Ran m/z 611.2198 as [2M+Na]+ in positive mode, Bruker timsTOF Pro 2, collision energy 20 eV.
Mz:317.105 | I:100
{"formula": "C13H18N4O2S"}
